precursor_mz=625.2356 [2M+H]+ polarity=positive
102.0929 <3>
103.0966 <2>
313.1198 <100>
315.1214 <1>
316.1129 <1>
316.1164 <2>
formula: C14H20N2O4S
smiles: CS(=O)(=O)c1ccc(CNC(=O)NCC2CCCO2)cc1
instrument: Bruker timsTOF Pro 2
collision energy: 20 eV
ccs: 236.7
